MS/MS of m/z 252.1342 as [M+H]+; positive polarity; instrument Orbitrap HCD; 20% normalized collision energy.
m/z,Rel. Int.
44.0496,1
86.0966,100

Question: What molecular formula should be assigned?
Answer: C12H17N3O3
Question: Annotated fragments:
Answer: 86.0966 C5H12N+
Question: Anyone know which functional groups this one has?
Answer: amide, primary amine, nitro, benzene ring
Question: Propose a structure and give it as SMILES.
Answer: CC(C)CC(N)C(=O)Nc1ccc([N+](=O)[O-])cc1
